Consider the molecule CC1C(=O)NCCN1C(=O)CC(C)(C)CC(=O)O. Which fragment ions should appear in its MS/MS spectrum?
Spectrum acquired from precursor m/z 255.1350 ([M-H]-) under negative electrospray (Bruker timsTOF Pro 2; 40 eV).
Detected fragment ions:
{"mass": [113.072,97.066,155.083,86.063,111.058,84.045,96.044,99.044,195.117,81.036,80.052], "abundance": [1.00,0.61,0.31,0.27,0.25,0.16,0.06,0.06,0.05,0.05,0.04]}
Collision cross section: 160.0
